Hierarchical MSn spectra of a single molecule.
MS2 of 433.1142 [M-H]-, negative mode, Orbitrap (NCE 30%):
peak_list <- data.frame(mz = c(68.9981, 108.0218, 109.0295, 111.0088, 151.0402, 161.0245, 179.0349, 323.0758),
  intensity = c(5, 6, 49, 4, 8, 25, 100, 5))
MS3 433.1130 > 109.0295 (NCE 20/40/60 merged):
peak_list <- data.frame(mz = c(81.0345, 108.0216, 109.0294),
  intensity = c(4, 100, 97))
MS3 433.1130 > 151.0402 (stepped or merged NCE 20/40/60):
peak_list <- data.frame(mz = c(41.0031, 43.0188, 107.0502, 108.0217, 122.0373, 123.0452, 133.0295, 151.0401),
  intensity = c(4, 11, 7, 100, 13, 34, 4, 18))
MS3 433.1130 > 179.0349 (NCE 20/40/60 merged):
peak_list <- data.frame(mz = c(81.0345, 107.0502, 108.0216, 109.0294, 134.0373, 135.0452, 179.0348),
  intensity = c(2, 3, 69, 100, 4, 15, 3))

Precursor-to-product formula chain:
C21H21O10- -(C15H16O8)-> C6H5O2-
C21H21O10- -(C13H14O7)-> C8H7O3-
C21H21O10- -(C12H14O6)-> C9H7O4-
1. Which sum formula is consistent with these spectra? C21H22O10
2. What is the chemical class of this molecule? Lipids and lipid-like molecules / Saccharolipids
3. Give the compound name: Robustaside D
4. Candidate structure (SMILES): O=C1C=CC(O)(C=CC(=O)OCC2OC(Oc3ccc(O)cc3)C(O)C(O)C2O)C=C1
5. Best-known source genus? Grevillea
